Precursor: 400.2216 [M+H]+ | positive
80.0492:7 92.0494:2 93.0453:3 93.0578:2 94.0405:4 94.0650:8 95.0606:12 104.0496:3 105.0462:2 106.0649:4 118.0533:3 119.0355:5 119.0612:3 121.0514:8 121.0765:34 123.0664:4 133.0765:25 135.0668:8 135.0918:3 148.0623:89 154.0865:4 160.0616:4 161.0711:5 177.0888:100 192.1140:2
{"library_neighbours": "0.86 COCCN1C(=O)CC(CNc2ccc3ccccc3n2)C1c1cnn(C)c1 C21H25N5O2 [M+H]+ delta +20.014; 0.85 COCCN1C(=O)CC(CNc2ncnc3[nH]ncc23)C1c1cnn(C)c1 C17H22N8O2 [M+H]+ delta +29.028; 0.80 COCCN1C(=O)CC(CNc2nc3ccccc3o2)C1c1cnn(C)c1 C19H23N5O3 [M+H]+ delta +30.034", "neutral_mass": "399.2131", "candidate_formulas": "C15H34FN5O2S2 (+1.3 ppm), C19H33ClF3NO2 (-2.2 ppm), C12H27F2N9O4 (-2.7 ppm), C18H25N9O2 (+3.0 ppm), C13H31FN7O4P (-4.0 ppm); 67 CHNOPSFCl formulas within 10 ppm", "formula": "C18H25N9O2", "fragments": "177.0888 C7H9N6+; 148.0623 C6H6N5+; 135.0668 C6H7N4+; 133.0765 C8H9N2+; 121.0765 C7H9N2+; 95.0606 C5H7N2+; 94.0650 C6H8N+; 80.0492 C5H6N+", "smiles": "COCCN1C(=O)CC(CNc2nc(N)nc3c2cnn3C)C1c1cnn(C)c1", "instrument": "Bruker timsTOF Pro 2", "collision_energy": "60 eV", "ccs": "196.4"}
